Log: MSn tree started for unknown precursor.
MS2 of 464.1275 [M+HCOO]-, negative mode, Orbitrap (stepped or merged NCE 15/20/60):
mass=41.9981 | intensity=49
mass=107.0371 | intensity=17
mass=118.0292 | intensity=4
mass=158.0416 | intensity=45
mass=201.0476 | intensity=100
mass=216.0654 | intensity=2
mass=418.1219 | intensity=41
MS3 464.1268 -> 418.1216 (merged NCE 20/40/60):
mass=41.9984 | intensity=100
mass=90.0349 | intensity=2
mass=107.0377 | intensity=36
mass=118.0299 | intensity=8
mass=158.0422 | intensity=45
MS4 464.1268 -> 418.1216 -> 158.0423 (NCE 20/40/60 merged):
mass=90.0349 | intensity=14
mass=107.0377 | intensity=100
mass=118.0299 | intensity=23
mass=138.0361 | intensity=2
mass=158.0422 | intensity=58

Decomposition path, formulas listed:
C21H20F2N3O7- -(CH2O2)-> C20H18F2N3O5- -(C13H12N2O4)-> C7H6F2NO-
Proposed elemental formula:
C20H19F2N3O5
Report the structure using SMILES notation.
O=C(Nc1ccc(OC(F)F)cc1)NC1CC(=O)N(c2ccc3c(c2)OCCO3)C1
